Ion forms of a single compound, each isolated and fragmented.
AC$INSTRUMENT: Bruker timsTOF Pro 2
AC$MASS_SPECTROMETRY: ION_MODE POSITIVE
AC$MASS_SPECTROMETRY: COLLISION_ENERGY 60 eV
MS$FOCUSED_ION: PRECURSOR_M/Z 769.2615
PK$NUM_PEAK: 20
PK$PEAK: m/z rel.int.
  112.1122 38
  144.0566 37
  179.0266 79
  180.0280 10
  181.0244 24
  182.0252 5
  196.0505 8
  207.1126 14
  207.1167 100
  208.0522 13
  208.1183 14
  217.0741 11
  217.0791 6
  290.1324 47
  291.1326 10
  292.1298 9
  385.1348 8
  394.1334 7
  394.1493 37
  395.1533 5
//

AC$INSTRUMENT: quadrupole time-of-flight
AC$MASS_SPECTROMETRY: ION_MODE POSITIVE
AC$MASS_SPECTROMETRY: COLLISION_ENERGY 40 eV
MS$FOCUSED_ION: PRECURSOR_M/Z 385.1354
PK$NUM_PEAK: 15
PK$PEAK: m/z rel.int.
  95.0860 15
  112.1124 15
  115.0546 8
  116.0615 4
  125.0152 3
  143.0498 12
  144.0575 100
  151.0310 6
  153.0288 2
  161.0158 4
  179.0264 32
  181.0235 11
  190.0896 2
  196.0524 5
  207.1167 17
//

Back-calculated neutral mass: 384.1271 from 769.2615 as [2M+H]+, 384.1281 from 385.1354 as [M+H]+.
Question: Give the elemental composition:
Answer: C18H25ClN2O3S
Question: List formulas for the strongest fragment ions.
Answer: from the [2M+H]+ precursor, 112.1122 C7H14N+
Question: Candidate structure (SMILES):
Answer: O=S(C)(=O)NC1CCCCC1CNC(=O)C1CC1c1ccc(Cl)cc1
